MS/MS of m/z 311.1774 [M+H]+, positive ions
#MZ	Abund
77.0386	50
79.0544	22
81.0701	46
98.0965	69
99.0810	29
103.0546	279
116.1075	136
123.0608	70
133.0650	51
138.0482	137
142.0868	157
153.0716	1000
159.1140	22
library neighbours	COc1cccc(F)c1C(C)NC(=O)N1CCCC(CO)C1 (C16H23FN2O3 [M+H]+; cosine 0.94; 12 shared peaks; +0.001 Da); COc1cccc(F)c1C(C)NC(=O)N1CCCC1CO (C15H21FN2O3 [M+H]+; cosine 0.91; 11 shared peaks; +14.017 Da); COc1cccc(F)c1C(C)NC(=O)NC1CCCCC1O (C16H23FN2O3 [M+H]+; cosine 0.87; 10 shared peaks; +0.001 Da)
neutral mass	310.1693
candidate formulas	C18H27ClO2 (+0.5 ppm), C16H23FN2O3 (+2.7 ppm), C11H24ClFN6O (+5.5 ppm), C16H26ClF3 (+8.4 ppm), C11H21F3N6O (-8.9 ppm); 26 CHNOPSFCl formulas within 10 ppm
formula	C16H23FN2O3
diagnostic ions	77.0386 = phenyl
smiles	COc1cccc(F)c1C(C)NC(=O)N1CCC(CO)CC1
instrument	Bruker timsTOF Pro 2
collision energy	40 eV
ccs	173.0
